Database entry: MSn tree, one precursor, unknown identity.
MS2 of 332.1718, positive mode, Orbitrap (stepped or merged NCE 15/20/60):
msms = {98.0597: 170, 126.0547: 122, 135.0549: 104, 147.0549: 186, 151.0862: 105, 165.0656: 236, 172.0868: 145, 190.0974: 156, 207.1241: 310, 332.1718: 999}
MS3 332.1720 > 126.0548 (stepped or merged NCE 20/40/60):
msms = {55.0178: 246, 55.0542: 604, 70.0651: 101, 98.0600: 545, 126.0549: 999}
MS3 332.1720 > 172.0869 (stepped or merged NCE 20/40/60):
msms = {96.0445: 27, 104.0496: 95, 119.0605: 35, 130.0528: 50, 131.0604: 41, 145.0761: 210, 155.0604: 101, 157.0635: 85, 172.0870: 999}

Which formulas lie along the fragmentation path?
C16H22N5O3+ -(C10H14N4O)-> C6H8NO2+
C16H22N5O3+ -(C6H12N2O3)-> C10H10N3+
adduct	[M+H]+
formula	C16H21N5O3
smiles	NC(=O)c1cccnc1N1CCN(C(=O)C2CCNC(=O)C2)CC1
